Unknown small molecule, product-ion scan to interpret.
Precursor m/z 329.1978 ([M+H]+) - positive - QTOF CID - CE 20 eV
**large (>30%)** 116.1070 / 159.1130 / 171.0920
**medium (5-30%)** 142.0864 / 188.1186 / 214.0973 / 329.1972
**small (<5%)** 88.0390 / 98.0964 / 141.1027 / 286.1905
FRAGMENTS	171.0920 C11H11N2+, 159.1130 C7H15N2O2+, 116.1070 C6H14NO+
FORMULA	C18H24N4O2
SMILES	CC(NC(=O)N1CCCC(CO)C1)c1cccc(-n2cccn2)c1
